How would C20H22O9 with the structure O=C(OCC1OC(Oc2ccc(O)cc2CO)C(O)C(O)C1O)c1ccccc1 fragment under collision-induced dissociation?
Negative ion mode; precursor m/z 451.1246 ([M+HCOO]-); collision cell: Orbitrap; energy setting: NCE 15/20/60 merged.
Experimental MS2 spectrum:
strong (>30%): 138.0319 139.0399 405.1169
medium (5-30%): 44.9979 121.0293 136.0162 137.0240 181.0505
